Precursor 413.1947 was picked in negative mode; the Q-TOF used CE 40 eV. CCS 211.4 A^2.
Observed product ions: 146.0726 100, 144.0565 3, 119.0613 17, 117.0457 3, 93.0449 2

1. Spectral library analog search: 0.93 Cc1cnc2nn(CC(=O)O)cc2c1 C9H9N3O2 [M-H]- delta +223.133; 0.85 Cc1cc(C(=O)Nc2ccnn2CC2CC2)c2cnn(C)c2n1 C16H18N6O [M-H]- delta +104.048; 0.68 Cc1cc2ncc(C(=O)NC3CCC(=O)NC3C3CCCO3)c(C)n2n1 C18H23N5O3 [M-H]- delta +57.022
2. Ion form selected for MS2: [M+HCOO]-
3. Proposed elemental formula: C19H24N6O2
4. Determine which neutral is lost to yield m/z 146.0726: C12H17N3O4
5. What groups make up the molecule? urea; pyridine; imidazole; pyrazole
6. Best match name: rac-1-({imidazo[1,5-a]pyridin-6-yl}methyl)-3-[(2R,3S)-2-[1-(propan-2-yl)-1H-pyrazol-4-yl]oxolan-3-yl]urea
7. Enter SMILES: CC(C)n1cc(C2OCCC2NC(=O)NCc2ccc3cncn3c2)cn1
